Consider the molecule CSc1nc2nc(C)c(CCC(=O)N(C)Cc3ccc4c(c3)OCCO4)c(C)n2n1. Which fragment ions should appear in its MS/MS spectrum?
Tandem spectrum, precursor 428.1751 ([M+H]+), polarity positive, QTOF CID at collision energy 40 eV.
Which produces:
#Product m/z | height
149.060 | 1.00
428.176 | 0.47
249.081 | 0.19
207.070 | 0.11
195.050 | 0.06
221.087 | 0.06
372.150 | 0.04
Ion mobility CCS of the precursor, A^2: 189.2
